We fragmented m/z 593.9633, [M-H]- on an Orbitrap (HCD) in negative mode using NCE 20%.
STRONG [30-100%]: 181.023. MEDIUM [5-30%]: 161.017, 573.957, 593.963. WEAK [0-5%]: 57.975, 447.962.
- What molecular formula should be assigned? C20H14Cl3F6N3O3S
- Give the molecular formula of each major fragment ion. 573.957 C20H12Cl3F5N3O3S-; 181.023 C5H4F3N2O2-; 161.017 C5H3F2N2O2-
- Inferred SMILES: Cc1cc(C2=NOC(c3cc(Cl)c(Cl)c(Cl)c3)(C(F)(F)F)C2)sc1C(=O)NCC(=O)NCC(F)(F)F
- Compound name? Lotilaner
